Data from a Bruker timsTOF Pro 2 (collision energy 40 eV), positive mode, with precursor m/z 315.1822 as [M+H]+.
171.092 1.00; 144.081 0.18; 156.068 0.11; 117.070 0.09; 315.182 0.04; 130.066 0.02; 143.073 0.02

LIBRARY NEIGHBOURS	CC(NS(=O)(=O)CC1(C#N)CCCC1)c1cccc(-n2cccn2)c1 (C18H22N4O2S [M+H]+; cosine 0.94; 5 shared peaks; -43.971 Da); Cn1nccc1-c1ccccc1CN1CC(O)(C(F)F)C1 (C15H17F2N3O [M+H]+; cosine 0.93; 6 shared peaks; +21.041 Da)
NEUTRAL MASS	314.1743
CANDIDATE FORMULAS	C17H22N4O2 (+2.1 ppm), C16H26O6 (+6.3 ppm), C10H27FN6S2 (+8.5 ppm); 28 CHNOPSFCl formulas within 10 ppm
FORMULA	C17H22N4O2
SMILES	COC1CC(C(N)=O)N(Cc2ccc(-n3ccnc3)cc2C)C1
